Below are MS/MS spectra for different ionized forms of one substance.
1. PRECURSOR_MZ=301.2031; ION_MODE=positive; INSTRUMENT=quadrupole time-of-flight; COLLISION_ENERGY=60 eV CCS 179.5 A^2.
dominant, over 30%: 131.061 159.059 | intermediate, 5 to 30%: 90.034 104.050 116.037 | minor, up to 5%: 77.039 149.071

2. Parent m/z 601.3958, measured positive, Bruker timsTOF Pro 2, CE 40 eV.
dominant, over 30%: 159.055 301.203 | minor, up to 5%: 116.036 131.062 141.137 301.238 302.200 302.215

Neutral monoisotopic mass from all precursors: 300.1958 from 301.2031 as [M+H]+, 300.1943 from 601.3958 as [2M+H]+.
Formula	C17H24N4O
Fragments	from the [M+H]+ precursor, 131.061 C8H7N2+; 116.037 C7H4N2+; 77.039 C6H5+
Smiles	Cn1cnc2cc(C(=O)N3CCN(C(C)CC)CC3)ccc21
